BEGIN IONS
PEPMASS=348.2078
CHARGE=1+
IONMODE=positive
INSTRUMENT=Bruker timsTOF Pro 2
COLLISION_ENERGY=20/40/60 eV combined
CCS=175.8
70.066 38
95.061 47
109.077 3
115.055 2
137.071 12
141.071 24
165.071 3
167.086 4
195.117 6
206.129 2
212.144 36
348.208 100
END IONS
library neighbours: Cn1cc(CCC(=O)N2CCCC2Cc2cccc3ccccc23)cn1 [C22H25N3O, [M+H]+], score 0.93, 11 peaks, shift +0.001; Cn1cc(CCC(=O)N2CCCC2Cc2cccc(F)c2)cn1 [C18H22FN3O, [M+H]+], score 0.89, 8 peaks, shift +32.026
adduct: [M+H]+
formula: C22H25N3O
fragments: 212.144 C15H18N+, 195.117 C15H15+, 167.086 C13H11+, 141.071 C11H9+, 137.071 C7H9N2O+, 95.061 C5H7N2+, 70.066 C4H8N+
rdbe: 12
smiles: Cn1cc(CCC(=O)N2CCCC2Cc2ccc3ccccc3c2)cn1
